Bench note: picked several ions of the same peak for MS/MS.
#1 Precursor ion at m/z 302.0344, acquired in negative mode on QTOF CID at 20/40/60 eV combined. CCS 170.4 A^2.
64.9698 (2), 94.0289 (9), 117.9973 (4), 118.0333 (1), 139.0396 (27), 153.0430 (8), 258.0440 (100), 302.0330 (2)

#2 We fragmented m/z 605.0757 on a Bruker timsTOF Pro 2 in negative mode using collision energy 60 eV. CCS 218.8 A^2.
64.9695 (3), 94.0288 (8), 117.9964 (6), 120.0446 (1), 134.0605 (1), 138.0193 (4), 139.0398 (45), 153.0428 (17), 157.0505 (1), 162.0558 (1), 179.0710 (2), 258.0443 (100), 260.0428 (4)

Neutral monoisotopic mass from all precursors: 303.0417 from 302.0344 as [M-H]-, 303.0415 from 605.0757 as [2M-H]-.
{"formula": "C11H13NO7S", "fragments": "from the [2M-H]- precursor, 258.0443 C10H12NO5S-, 139.0398 C7H7O3-, 117.9964 C3H4NO2S-", "name": "1-{[4-(methoxycarbonyl)-5-methylfuran-2-yl]sulfonyl}azetidine-3-carboxylic acid", "smiles": "COC(=O)c1cc(S(=O)(=O)N2CC(C(=O)O)C2)oc1C"}
